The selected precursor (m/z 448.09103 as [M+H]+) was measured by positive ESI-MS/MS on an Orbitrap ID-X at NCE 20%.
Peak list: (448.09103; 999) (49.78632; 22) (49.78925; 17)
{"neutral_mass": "447.0842", "candidate_formulas": "C21H22ClN3O2S2 (-1.0 ppm), C16H22ClF3NO6P (+2.7 ppm), C13H26ClF3NO6PS (-4.8 ppm), C32H11F2N (-4.9 ppm); 157 CHNOPSFCl formulas within 5 ppm", "formula": "C21H22ClN3O2S2"}
